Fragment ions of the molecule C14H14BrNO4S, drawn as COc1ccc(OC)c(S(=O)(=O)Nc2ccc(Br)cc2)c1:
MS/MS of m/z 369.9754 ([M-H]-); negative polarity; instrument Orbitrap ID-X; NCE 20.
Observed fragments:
+++ (> 30 %): 369.9754 [C14H13BrNO4S-]
++ (5–30 %): 61.9878
+ (≤ 5 %): 354.9514 [C13H10BrNO4S-]
